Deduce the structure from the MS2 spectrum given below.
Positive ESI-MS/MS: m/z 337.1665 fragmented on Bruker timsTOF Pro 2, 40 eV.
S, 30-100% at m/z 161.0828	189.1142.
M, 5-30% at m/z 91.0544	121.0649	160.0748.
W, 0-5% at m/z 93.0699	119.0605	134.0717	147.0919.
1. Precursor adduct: [M+H]+
2. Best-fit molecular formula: C19H20N4O2
3. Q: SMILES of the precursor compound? CCn1cnnc1-c1ccccc1NC(=O)Cc1ccccc1OC
